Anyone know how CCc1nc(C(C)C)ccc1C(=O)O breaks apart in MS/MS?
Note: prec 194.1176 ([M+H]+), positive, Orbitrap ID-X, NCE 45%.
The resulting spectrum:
(178.0863,100)|(179.0941,95)|(194.1176,67)|(134.0963,37)|(135.1042,35)|(176.1070,13)|(120.0807,6)|(151.0629,4)|(133.0884,4)|(122.0600,4)|(107.0728,4)|(167.0941,3)|(55.0541,2)|(150.0913,2)
